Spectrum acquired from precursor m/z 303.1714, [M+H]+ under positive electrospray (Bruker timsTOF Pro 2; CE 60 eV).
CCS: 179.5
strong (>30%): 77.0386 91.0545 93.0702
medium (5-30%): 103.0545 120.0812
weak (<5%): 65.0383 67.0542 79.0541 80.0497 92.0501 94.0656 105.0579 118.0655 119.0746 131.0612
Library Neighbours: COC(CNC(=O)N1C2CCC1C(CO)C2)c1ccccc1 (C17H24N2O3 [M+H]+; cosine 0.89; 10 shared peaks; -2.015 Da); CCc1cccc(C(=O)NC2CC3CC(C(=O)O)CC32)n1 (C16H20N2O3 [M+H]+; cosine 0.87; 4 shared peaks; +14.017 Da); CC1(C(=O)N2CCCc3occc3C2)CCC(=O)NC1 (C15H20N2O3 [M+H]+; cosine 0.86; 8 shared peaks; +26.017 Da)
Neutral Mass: 302.1630
Candidate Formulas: C8H24FN6O3P (+3.2 ppm), C17H22N2O3 (+3.6 ppm), C12H22F4N2O2 (+7.9 ppm), C12H20F2N6O (-8.4 ppm), C14H23F5O (-9.2 ppm); 23 CHNOPSFCl formulas within 10 ppm
Formula: C17H22N2O3
Rdbe: 8
Groups: carboxylic acid; amide; pyridine
Smiles: CC(C)c1cccc(C(=O)NC2CC3CC(C(=O)O)CC32)n1
